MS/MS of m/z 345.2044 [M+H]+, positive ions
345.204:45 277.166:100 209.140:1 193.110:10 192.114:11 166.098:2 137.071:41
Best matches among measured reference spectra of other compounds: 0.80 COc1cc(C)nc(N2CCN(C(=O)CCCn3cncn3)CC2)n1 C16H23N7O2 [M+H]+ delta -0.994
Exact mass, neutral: 344.1961
Candidate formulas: C16H28F4O3 (-1.0 ppm), C17H24N6O2 (+3.0 ppm), C12H24F4N6O (+6.8 ppm); 37 CHNOPSFCl formulas within 10 ppm
Which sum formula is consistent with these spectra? C17H24N6O2
Exercise: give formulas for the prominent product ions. 277.166 C14H21N4O2+, 193.110 C9H13N4O+, 192.114 C10H14N3O+, 137.071 C7H9N2O+
What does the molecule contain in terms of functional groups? amide; methoxy; piperazine; pyrazole; pyrimidine
Structure, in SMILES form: N1(c2nc(C)cc(OC)n2)CCN(C(=O)CCCn2cccn2)CC1
MS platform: Bruker timsTOF Pro 2
CE: 20 eV
Collision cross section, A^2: 175.8
